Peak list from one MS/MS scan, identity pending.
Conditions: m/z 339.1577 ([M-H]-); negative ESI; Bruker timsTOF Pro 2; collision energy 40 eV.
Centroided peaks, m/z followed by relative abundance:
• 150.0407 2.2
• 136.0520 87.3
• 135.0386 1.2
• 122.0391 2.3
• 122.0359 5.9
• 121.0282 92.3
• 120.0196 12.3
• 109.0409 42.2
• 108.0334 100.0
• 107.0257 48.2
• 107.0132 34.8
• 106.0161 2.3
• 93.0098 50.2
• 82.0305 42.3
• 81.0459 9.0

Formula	C17H20N6O2
Groups	amide; benzene ring; pyrazole
Smiles	C(=O)(Cn1nnc2c(cnn2C)c1=O)Nc1ccc(C(C)CC)cc1
